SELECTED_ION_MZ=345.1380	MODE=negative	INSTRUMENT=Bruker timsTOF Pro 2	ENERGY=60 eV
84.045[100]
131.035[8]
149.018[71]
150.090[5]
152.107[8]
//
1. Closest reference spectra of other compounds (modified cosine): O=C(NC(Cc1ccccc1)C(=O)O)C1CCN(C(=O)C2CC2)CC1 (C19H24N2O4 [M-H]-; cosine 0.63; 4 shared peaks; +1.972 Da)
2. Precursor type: [M-H]-
3. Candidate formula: C19H23ClN2O2
4. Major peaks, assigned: 152.107 C9H14NO-; 150.090 C9H12NO-; 84.045 C4H6NO-
5. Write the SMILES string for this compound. O=C(NC1CCc2cc(Cl)ccc21)C1CCN(C(=O)C2CC2)CC1
